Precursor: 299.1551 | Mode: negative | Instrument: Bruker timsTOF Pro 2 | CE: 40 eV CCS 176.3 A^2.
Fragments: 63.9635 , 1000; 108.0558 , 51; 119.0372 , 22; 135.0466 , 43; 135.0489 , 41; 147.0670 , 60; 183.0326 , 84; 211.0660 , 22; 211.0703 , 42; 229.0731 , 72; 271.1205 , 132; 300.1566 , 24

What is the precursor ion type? [M-H]-
Provide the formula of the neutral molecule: C13H24N4O2S
Predicted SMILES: C(C)C(CC)S(=O)(=O)NCc1nnc(C2CCC2)n1C
